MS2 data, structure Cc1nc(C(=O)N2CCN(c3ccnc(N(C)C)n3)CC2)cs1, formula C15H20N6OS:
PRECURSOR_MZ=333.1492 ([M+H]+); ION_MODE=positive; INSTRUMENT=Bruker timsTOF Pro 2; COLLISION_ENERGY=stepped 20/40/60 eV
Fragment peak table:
98.0061 (8) C4H4NS+; 122.0718 (4) C6H8N3+; 125.0173 (18) C5H5N2S+; 126.0013 (58) C5H4NOS+; 139.0983 (3) C6H11N4+; 165.1142 (36) C8H13N4+; 169.0437 (18) C7H9N2OS+; 191.1295 (3) C10H15N4+; 195.0587 (3) C9H11N2OS+; 315.1382 (3) C15H19N6S+; 333.1497 (100) C15H21N6OS+
